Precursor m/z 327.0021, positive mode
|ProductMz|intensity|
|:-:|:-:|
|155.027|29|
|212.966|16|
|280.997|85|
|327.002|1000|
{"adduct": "[M+H]+", "formula": "C13H11ClN2O2S2", "groups": "carboxylic acid, thioether, benzene ring, pyrimidine, aryl chloride", "name": "[4-[(4-chlorophenyl)sulfanyl]-2-(methylsulfanyl)-5-pyrimidinyl]acetic acid", "smiles": "CSc1ncc(CC(=O)O)c(Sc2ccc(Cl)cc2)n1", "instrument": "Orbitrap ID-X", "collision_energy": "20% (normalized)"}
